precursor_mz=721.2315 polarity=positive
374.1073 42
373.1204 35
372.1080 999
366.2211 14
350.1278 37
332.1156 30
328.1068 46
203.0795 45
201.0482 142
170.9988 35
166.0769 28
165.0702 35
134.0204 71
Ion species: [2M+Na]+
Which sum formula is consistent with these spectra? C15H19N5O3S
Proposed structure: CCc1cccc(S(=O)(=O)Nc2[nH]nnc2C(=O)N2CCCC2)c1
Which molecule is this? 3-ethyl-N-[4-(pyrrolidine-1-carbonyl)-1H-1,2,3-triazol-5-yl]benzene-1-sulfonamide
Instrument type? Bruker timsTOF Pro 2
Collision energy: 60 eV
CCS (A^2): 265.9
